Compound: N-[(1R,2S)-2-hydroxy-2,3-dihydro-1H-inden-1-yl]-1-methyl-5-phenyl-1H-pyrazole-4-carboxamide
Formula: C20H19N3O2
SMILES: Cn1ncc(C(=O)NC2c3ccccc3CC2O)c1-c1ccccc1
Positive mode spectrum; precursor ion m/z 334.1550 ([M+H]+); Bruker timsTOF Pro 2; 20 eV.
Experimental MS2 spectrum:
133.0653	3
185.0715	100
202.0978	44
317.1295	5
334.1556	2
Ion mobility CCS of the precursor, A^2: 174.5
